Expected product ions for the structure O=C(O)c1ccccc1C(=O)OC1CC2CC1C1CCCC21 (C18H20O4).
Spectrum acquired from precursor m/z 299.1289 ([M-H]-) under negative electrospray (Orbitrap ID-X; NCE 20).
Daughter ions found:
| m/z | rel. int. | ion |
|---|---|---|
| 121.0288 | 16 | C7H5O2- |
| 147.0079 | 4 | C8H3O3- |
| 149.0963 | 15 | C10H13O- |
| 151.1120 | 7 | C10H15O- |
| 227.1431 | 4 | C16H19O- |
| 255.1380 | 19 | C17H19O2- |
| 299.1279 | 100 | C18H19O4- |
